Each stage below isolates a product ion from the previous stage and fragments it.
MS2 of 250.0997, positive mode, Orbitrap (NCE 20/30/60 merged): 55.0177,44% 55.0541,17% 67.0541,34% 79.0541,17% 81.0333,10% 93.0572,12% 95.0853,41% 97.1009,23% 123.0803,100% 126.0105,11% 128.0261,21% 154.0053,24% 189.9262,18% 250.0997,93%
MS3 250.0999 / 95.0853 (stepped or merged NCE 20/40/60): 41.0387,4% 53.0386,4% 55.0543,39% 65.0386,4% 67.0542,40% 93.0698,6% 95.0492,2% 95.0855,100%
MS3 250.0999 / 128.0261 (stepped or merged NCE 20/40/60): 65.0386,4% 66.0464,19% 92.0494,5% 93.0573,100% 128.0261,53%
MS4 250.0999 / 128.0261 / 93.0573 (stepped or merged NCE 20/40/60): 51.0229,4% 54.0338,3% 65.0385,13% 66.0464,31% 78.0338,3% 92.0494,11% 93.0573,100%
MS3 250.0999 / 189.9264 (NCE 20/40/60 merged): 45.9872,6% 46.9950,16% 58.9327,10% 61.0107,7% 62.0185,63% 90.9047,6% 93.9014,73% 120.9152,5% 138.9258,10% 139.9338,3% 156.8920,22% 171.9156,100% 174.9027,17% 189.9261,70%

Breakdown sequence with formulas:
C14H17ClNO+, minus C7H6ClNO gives C7H11+
C14H17ClNO+, minus C8H10O gives C6H7ClN+, minus Cl gives C6H7N+
Name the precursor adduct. [M+H]+
MolecularFormula: C14H16ClNO
Can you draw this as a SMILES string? O=C(Nc1cccc(Cl)c1)C1C2CCCCC21
